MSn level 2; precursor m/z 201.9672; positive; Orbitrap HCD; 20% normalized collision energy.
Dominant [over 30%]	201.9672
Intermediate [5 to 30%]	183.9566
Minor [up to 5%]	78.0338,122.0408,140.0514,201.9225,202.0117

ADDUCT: [M+H]+
FORMULA: C5H5BBrNO2
CLASS: Pyridines and derivatives / Halopyridines
GROUPS: pyridine, aryl bromide
SMILES: OB(O)c1ccc(Br)nc1
